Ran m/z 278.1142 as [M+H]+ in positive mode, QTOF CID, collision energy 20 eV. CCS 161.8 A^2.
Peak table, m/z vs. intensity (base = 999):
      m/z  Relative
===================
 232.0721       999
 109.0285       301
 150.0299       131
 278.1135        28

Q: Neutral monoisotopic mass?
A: 277.1063
Q: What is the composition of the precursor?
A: C13H16N3O4+
Q: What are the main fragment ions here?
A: 232.0721 C11H10N3O3+, 150.0299 C6H4N3O2+, 109.0285 C6H5O2+
Q: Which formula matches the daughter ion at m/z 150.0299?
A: C6H4N3O2+
Q: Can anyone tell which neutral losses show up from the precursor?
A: C2H6O (ethanol) to 232.0721
Q: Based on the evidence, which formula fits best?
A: C13H15N3O4
Q: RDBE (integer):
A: 8
Q: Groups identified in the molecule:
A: ester, amide, furan, pyrazole
Q: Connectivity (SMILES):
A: CCOC(=O)c1cn(C)nc1NC(=O)c1occc1C
